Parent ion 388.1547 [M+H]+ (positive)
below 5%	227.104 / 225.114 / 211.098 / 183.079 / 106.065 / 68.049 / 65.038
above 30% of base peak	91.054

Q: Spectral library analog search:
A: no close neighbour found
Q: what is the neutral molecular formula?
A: C17H21N7O2S
Q: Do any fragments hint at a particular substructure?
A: 91.054 = benzyl/tropylium
Q: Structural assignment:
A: c12ncnc(N3CCN(S(=O)(=O)CC)CC3)c1nnn2Cc1ccccc1
Q: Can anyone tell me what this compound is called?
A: 1-{3-BENZYL-3H-[1,2,3]TRIAZOLO[4,5-D]PYRIMIDIN-7-YL}-4-(ETHANESULFONYL)PIPERAZINE
Q: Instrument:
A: Orbitrap ID-X
Q: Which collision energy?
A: 60% (normalized)
